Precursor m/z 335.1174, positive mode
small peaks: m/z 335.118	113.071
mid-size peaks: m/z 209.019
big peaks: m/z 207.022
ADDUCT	[M+H]+
CANDIDATE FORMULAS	C16H24Cl2O3 (-0.4 ppm), C15H18N4O3S (+0.5 ppm), C14H21Cl2FN4 (-7.8 ppm), C12H19ClF4N2O2 (+9.0 ppm); 76 CHNOPSFCl formulas within 10 ppm
FORMULA	C15H18N4O3S
FRAGMENTS	207.022 C9H7N2O2S+
GROUPS	amide; piperazine; thiophene; pyrimidine
SMILES	CC(=O)N1CCN(C(=O)c2sc3ncn(C)c(=O)c3c2C)CC1
NAME	6-(4-acetylpiperazine-1-carbonyl)-3,5-dimethyl-3H,4H-thieno[2,3-d]pyrimidin-4-one
INSTRUMENT	Bruker timsTOF Pro 2
COLLISION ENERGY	20 eV
CCS	178.9
